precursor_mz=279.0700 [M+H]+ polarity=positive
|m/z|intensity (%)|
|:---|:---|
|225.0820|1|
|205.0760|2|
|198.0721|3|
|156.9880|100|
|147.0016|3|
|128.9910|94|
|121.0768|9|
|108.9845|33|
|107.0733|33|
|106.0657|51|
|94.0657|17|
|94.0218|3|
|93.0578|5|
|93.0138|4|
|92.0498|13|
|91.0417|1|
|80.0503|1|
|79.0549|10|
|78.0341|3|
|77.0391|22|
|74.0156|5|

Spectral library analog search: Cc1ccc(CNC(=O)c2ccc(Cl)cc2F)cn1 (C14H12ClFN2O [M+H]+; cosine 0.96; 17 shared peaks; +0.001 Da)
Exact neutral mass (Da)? 278.0622
Based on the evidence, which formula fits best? C14H12ClFN2O
Can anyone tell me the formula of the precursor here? C14H13ClFN2O+
Assign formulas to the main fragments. 156.9880 C7H3ClFO+; 128.9910 C6H3ClF+; 107.0733 C7H9N+
Substructure-indicative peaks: 77.0391 = phenyl
Moieties: amide, benzene ring, pyridine, aryl fluoride, aryl chloride
Inferred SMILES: Cc1ccc(CNC(=O)c2c(F)cccc2Cl)cn1
Assigned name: 2-chloro-6-fluoro-N-[(6-methylpyridin-3-yl)methyl]benzamide
Instrument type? Bruker timsTOF Pro 2
Which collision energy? 60 eV
CCS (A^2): 162.2
